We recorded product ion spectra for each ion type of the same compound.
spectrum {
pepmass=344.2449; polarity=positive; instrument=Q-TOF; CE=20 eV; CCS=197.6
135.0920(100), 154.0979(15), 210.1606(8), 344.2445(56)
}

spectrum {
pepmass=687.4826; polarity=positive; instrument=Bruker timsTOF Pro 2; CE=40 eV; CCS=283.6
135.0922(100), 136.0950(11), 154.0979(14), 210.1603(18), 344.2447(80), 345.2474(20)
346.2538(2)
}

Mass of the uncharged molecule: 343.2376 from 344.2449 as [M+H]+; 343.2377 from 687.4826 as [2M+H]+.
Formula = C19H29N5O
Fragments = from the [2M+H]+ precursor, 344.2447 C19H30N5O+; 210.1603 C11H20N3O+; 154.0979 C7H12N3O+; 135.0922 C8H11N2+
Name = 1-tert-butyl-N-(1-methyl-4,5,6,7-tetrahydro-1H-indazol-4-yl)-5-(propan-2-yl)-1H-pyrazole-3-carboxamide
Smiles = CC(C)c1cc(C(=O)NC2CCCc3c2cnn3C)nn1C(C)(C)C
